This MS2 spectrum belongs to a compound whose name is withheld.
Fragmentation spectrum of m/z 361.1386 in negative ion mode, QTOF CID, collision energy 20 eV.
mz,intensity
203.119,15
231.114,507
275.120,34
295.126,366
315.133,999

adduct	[M+HCOO]-
formula	C15H19F3N2O2
smiles	CCC(C)NC(=O)c1cccc(CNC(=O)CC(F)(F)F)c1
